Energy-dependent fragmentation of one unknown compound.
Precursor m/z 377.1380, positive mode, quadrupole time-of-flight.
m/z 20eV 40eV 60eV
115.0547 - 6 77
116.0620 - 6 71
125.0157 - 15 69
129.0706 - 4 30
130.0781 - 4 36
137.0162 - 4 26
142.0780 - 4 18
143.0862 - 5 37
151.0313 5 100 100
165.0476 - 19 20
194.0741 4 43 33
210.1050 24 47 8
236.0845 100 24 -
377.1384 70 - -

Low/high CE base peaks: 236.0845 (C13H15ClNO+) / 151.0313 (C9H8Cl+).
Q: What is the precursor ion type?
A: [M+H]+
Q: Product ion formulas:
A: 236.0845 C13H15ClNO+, 210.1050 C12H17ClN+, 194.0741 C11H13ClN+, 165.0476 C10H10Cl+, 151.0313 C9H8Cl+, 143.0862 C11H11+, 142.0780 C11H10+, 137.0162 C8H6Cl+
Q: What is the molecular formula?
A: C18H21ClN4O3
Q: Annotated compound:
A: N-[(3-carbamoyl-1,2-oxazol-5-yl)methyl]-4-(4-chlorophenyl)-4-methylpiperidine-1-carboxamide
Q: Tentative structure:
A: CC1(c2ccc(Cl)cc2)CCN(C(=O)NCc2cc(C(N)=O)no2)CC1
